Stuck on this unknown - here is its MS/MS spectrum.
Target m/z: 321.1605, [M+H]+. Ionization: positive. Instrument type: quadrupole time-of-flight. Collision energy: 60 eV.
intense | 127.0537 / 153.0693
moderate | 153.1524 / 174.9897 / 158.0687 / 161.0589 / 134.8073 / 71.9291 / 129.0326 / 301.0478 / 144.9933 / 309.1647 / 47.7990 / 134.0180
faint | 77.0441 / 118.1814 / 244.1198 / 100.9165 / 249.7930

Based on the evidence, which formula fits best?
C20H20N2O2
Translate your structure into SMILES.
CC(NC(=O)c1coc(CC2CC2)n1)c1cccc2ccccc12
What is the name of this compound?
2-(cyclopropylmethyl)-N-[1-(naphthalen-1-yl)ethyl]-1,3-oxazole-4-carboxamide
